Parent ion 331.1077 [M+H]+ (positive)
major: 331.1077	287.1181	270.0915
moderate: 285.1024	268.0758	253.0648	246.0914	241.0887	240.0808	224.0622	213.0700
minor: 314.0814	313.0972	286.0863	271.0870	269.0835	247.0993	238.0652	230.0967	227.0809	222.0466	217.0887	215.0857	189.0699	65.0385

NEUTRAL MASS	330.1004
FORMULA	C20H14N2O3
FRAGMENTS	314.0814 C20H12NO3+; 287.1181 C19H15N2O+; 285.1024 C19H13N2O+; 270.0915 C19H12NO+; 268.0758 C19H10NO+; 253.0648 C19H9O+; 241.0887 C18H11N+; 240.0808 C18H10N+
RDBE	15
CLASS	Benzopyrans / 1-benzopyrans
GROUPS	carboxylic acid; aniline nitrogen; benzene ring
NAME	Rhodamine 110
SMILES	N=c1ccc2c(-c3ccccc3C(=O)O)c3ccc(N)cc3oc-2c1
INSTRUMENT	Orbitrap ID-X, MSn scans merged into one pseudo-MS2
COLLISION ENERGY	stepped or merged NCE 20/40/60/75
